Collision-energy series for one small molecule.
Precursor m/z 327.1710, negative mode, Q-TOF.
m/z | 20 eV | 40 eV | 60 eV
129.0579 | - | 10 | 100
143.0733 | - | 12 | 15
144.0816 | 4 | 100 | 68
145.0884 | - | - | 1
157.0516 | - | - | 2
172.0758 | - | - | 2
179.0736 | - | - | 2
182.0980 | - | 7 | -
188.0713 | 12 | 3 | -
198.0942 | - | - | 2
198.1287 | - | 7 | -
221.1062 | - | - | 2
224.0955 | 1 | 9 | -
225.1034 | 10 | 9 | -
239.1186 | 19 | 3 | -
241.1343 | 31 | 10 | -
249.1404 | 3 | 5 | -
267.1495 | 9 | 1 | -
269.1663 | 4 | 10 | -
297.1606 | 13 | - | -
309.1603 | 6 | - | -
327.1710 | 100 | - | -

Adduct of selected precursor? [M-H]-
Give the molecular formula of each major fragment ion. 297.1606 C18H21N2O2-, 269.1663 C17H21N2O-, 241.1343 C15H17N2O-, 239.1186 C15H15N2O-, 144.0816 C10H10N-
Which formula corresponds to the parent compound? C19H24N2O3
What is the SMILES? CCc1cccc2[nH]c(C(=O)N3CC(C)(C)OC4COCC43)cc12
